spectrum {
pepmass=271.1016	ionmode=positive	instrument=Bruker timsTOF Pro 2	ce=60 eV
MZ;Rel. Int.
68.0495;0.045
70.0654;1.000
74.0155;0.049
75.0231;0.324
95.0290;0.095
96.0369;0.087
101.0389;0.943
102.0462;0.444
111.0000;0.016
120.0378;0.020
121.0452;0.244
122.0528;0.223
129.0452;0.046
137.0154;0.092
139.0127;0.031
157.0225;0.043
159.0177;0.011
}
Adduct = [M+H]+
Formula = C13H16ClFN2O
Fragments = 102.0462 C8H6+; 101.0389 C8H5+; 70.0654 C4H8N+
Diagnostic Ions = 70.0654 = pyrrolinium (proline/pyrrolidine immonium)
Groups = amide, secondary amine, benzene ring, pyrrolidine, aryl fluoride, aryl chloride
Smiles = CC(NC(=O)C1CCCN1)c1ccc(Cl)c(F)c1
